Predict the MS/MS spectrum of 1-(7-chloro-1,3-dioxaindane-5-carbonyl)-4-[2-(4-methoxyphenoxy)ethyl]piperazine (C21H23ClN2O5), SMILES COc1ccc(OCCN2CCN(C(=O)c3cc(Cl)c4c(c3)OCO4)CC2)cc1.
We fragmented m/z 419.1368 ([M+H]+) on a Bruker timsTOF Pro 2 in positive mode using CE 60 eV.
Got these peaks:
| m/z | rel. int. | ion |
|---|---|---|
| 72.9841 | 38 |  |
| 99.0001 | 342 | C5H4Cl+ |
| 154.9901 | 665 | C7H4ClO2+ |
| 182.9851 | 999 | C8H4ClO3+ |
| 252.0431 | 21 | C12H11ClNO3+ |
Ion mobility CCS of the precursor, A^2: 208.8
